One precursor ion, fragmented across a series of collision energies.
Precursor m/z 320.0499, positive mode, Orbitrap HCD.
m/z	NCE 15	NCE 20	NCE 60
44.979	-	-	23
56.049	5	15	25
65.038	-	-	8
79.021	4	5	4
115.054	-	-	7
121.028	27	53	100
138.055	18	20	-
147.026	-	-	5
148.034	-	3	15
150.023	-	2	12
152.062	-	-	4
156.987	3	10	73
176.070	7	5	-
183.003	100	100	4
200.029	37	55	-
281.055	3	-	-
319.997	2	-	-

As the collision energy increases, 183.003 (C9H8ClS+) gives way to 121.028 (C7H5O2+) as the dominant ion.
adduct: [M+H]+
fragments: 200.029 C9H11ClNS+; 183.003 C9H8ClS+; 156.987 C7H6ClS+; 148.034 C9H8S+; 138.055 C7H8NO2+; 121.028 C7H5O2+; 56.049 C3H6N+; 44.979 CHS+
formula: C16H14ClNO2S
smiles: O=C1NC(CCSc2ccc(Cl)cc2)Oc2ccccc21
name: 2-{2-[(4-chlorophenyl)sulfanyl]ethyl}-2,3-dihydro-4H-1,3-benzoxazin-4-one
